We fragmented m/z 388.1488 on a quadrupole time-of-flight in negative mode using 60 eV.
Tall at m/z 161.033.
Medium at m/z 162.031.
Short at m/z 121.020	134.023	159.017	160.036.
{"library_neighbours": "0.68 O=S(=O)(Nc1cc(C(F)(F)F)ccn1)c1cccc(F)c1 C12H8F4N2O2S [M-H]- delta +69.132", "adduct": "[M+HCOO]-", "candidate_formulas": "C14H17N9O2 (+0.2 ppm), C16H20F3N3O2 (-0.5 ppm), C15H31Cl2NOS (+0.7 ppm), C19H19F2N3O (+2.9 ppm); 49 CHNOPSFCl formulas within 10 ppm", "formula": "C16H20F3N3O2", "fragments": "161.033 C6H4F3N2-", "smiles": "NC(=O)C1CCOC1C1CCN(c2ccnc(C(F)(F)F)c2)CC1", "name": "(2R,3S)-2-{1-[2-(trifluoromethyl)pyridin-4-yl]piperidin-4-yl}oxolane-3-carboxamide"}
